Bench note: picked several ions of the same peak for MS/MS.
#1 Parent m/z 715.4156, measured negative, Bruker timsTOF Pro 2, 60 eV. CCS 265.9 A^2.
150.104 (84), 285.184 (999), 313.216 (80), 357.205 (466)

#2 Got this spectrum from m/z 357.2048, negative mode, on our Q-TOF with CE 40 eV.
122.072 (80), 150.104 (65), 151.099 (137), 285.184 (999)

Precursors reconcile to 358.2114 from 715.4156 as [2M-H]-; 358.2121 from 357.2048 as [M-H]-.
Empirical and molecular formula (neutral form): C18H26N6O2
Can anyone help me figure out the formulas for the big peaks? from the [M-H]- precursor, 285.184 C15H21N6-, 151.099 C7H11N4-, 150.104 C8H12N3-, 122.072 C6H8N3-
Candidate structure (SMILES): C(C)(C)(C)c1cc(N2CCCC(c3nncn3CC)C2)nc(C(=O)O)n1
